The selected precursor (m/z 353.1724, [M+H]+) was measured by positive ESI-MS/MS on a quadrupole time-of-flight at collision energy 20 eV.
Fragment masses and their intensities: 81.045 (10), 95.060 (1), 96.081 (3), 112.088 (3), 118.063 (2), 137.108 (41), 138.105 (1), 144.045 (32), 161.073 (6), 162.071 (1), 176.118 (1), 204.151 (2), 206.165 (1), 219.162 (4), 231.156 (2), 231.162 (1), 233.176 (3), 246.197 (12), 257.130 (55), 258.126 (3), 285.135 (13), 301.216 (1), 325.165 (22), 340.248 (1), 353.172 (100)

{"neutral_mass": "352.1648", "precursor_ion": "C18H21N6O2+", "fragments": "285.135 C15H17N4O2+, 161.073 C9H9N2O+, 144.045 C9H6NO+, 137.108 C8H13N2+, 81.045 C4H5N2+", "formula": "C18H20N6O2", "rdbe": "12", "groups": "amide, alcohol, benzene ring, imidazole", "smiles": "O=C(NC1CC(Cn2ccnc2)CC1O)c1ccc(-n2ccnn2)cc1", "name": "rac-N-[(1R,2R)-2-hydroxy-4-[(1H-imidazol-1-yl)methyl]cyclopentyl]-4-(1H-1,2,3-triazol-1-yl)benzamide"}
